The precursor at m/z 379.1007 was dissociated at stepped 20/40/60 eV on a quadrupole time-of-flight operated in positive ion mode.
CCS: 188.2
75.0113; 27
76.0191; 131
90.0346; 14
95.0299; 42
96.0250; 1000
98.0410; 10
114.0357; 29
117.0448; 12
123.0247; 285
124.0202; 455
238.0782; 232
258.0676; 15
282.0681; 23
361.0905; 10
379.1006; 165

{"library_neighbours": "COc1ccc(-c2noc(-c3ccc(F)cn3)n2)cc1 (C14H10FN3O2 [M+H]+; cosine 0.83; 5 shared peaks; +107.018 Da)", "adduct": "[M+H]+", "formula": "C20H12F2N4O2", "smiles": "O=C(Nc1cccc(-c2noc(-c3ncccc3F)n2)c1)c1ccccc1F"}
